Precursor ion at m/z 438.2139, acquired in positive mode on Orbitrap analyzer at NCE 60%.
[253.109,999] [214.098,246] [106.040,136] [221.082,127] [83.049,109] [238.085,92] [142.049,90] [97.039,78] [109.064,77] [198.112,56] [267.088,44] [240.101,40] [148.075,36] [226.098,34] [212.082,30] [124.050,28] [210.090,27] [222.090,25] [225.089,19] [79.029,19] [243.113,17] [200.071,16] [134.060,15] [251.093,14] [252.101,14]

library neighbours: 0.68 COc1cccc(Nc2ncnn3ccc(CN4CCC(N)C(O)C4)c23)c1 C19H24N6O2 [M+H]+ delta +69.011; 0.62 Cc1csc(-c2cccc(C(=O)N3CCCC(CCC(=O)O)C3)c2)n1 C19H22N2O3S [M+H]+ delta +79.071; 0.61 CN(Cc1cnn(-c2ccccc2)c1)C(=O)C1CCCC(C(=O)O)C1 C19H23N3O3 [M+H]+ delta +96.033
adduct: [M+H]+
candidate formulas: C23H27N5O4 (+0.7 ppm), C24H23N9 (-2.3 ppm), C16H29F6N5S (+4.2 ppm); 62 CHNOPSFCl formulas within 5 ppm
formula: C23H27N5O4
fragments: 253.109 C14H13N4O+; 221.082 C13H9N4+; 83.049 C5H7O+
rdbe: 13
class: Organoheterocyclic compounds > Azoles
smiles: COc1ccc(-c2nc3cnccn3c2NCCC(=O)N2CCC3(CC2)OCCO3)cc1
name: 1-{1,4-DIOXA-8-AZASPIRO[4.5]DECAN-8-YL}-3-{[2-(4-METHOXYPHENYL)IMIDAZO[1,2-A]PYRAZIN-3-YL]AMINO}PROPAN-1-ONE
